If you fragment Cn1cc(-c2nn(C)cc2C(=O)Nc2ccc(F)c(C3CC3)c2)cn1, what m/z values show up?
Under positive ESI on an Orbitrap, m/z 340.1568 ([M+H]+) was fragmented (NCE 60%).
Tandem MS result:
42.0339	83
93.0448	31
95.0605	21
107.0605	20
119.0605	31
120.0557	220
121.0397	43
132.0558	22
134.0714	74
135.0554	114
136.0758	25
148.0506	830
161.0824	22
162.0664	240
174.0539	175
189.0773	999
